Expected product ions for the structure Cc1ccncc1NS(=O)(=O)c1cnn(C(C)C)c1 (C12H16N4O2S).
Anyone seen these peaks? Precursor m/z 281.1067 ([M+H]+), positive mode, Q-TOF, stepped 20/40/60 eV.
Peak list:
+++ (>30%): 80.050 [C5H6N+] 108.069 [C6H8N2+] 281.107 [C12H17N4O2S+]
++ (5-30%): 79.042 [C5H5N+] 107.061 [C6H7N2+] 171.023 [C6H7N2O2S+] 239.060 [C9H11N4O2S+]
